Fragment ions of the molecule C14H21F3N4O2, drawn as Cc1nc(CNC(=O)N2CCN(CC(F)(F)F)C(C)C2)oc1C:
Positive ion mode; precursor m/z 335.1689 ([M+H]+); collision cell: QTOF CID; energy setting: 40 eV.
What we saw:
mz,intensity,formula
100.076,100,C5H10NO+
110.058,35,C6H8NO+
110.061,50,
126.054,12,
138.129,24,
158.099,24,
174.057,9,
174.060,17,C7H8F2N2O+
181.094,58,C7H12F3N2+
183.115,40,
186.122,18,
209.091,16,C8H12F3N2O+
226.120,23,
281.042,17,
